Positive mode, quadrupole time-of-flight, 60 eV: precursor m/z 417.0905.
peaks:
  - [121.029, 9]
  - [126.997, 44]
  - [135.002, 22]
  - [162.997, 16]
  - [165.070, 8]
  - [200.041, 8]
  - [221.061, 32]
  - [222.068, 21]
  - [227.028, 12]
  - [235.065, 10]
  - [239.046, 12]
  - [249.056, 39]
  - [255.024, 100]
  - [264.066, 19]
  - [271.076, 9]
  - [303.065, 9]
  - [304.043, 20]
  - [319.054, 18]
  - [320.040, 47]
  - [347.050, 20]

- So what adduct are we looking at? [M+H]+
- Anyone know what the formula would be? C23H16N2O4S
- double_bond_equivalents: 17
- What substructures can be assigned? lactam; benzene ring; thiazole
- Translate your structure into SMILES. C=CCOc1cccc(C2c3c(oc4ccccc4c3=O)C(=O)N2c2nccs2)c1
